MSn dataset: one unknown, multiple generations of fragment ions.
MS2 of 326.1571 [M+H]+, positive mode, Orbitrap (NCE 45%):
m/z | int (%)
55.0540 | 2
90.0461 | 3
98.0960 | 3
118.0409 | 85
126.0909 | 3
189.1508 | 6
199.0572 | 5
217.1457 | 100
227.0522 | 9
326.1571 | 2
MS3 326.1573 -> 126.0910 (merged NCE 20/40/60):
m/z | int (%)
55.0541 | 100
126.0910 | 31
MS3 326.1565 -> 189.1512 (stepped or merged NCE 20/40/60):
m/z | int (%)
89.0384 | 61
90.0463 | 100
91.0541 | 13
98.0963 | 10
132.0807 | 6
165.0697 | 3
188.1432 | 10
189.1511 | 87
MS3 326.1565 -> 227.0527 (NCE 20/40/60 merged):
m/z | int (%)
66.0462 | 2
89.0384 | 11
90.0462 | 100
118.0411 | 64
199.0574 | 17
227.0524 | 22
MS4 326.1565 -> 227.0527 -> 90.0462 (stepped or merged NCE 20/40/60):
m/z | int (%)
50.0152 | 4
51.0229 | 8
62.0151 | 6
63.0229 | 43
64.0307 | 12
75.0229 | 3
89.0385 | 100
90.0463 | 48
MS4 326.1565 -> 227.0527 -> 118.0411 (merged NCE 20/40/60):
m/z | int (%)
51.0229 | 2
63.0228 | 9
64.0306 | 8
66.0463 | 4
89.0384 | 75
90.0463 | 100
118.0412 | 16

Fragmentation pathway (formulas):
C20H24NOS+ -(C13H12S)-> C7H12NO+
C20H24NOS+ -(C7H5OS)-> C13H19N+
C20H24NOS+ -(C6H13N)-> C14H11OS+ -(C7H5OS)-> C7H6+
C20H24NOS+ -(C6H13N)-> C14H11OS+ -(C6H5S)-> C8H6O+
1. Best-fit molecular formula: C20H23NOS
2. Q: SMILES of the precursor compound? N1(C(=O)c2ccc(CSc3ccccc3)cc2)CCCCCC1
